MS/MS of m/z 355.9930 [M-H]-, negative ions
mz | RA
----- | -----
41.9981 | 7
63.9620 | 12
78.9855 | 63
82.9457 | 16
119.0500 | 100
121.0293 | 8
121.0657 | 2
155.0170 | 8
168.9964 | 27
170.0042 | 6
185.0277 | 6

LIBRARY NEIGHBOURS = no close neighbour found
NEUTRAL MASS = 357.0005
FORMULA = C12H14Cl2FNO4S
SMILES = S(C)(=O)(=O)c1ccc(C(O)C(CF)NC(=O)C(Cl)Cl)cc1
NAME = Florfenicol
INSTRUMENT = Orbitrap ID-X
COLLISION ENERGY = 60% (normalized)
